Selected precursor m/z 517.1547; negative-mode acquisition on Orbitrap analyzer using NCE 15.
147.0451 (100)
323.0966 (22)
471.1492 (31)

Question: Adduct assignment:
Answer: [M+HCOO]-
Question: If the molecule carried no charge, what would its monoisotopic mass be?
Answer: 472.1581
Question: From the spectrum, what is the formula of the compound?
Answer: C21H28O12
Question: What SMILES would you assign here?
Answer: OC1C(O)C(CO)OC(OC2(CO)OC(CO)C(OC(=O)C=Cc3ccccc3)C2O)C1O
